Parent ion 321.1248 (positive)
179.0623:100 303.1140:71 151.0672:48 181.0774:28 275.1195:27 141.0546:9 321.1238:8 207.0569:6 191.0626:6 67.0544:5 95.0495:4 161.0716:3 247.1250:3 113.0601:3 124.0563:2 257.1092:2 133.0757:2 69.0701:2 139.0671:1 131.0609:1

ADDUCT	[M+H]+
FORMULA	C16H17FN2O4
FRAGMENTS	303.1140 C16H16FN2O3+, 275.1195 C15H16FN2O2+, 207.0569 C10H8FN2O2+, 191.0626 C10H8FN2O+, 181.0774 C9H10FN2O+, 179.0623 C9H8FN2O+, 151.0672 C8H8FN2+, 141.0546 C7H9O3+
RDBE	9
SMILES	C1(C(=O)O)CCC(C(=O)Nc2cc3c(cc2F)NC(=O)CC3)C1
INSTRUMENT	Bruker timsTOF Pro 2
COLLISION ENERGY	stepped 20/40/60 eV
CCS	179.2
